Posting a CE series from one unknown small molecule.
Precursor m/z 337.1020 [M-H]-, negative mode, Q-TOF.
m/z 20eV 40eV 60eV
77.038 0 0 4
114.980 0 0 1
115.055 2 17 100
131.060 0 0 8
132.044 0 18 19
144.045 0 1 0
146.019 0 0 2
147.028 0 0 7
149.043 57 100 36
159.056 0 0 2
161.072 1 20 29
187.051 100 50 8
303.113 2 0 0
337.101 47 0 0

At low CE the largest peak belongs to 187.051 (C10H7N2O2-); by high CE, 115.055 (C9H7-) is largest.
1. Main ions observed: 187.051 C10H7N2O2-; 161.072 C9H9N2O-; 149.043 C9H9S-; 132.044 C8H6NO-; 115.055 C9H7-
2. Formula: C19H18N2O2S
3. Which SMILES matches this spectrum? O=C1NCCc2ccc(NC(=O)C3SCCc4ccccc43)cc21
4. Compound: N-(1-oxo-1,2,3,4-tetrahydroisoquinolin-7-yl)-3,4-dihydro-1H-2-benzothiopyran-1-carboxamide
